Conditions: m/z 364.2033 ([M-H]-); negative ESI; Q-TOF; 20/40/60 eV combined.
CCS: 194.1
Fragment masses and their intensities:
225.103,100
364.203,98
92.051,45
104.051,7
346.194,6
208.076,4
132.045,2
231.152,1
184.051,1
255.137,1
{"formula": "C22H27N3O2", "smiles": "O=C(CN1CCCCCC1)Nc1ccccc1C(=O)NCc1ccccc1"}
